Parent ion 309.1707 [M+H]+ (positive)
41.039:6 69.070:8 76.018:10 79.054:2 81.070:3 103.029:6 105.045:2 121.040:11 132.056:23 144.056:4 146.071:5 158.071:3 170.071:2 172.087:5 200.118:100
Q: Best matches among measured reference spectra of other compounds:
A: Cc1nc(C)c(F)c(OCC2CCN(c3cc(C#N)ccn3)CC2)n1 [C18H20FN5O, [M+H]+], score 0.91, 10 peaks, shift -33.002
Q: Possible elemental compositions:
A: C18H20N4O (-0.9 ppm), C17H24O5 (+3.4 ppm), C15H26F2O2S (+4.1 ppm); 13 CHNOPSFCl formulas within 5 ppm
Q: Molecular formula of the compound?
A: C18H20N4O
Q: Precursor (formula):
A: C18H21N4O+
Q: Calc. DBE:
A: 11
Q: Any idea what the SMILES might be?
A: Cc1cccnc1OCC1CCN(c2cccc(C#N)n2)CC1
Q: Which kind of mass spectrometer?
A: Orbitrap ID-X, MSn scans merged into one pseudo-MS2
Q: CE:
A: NCE 15/20/40/60 merged
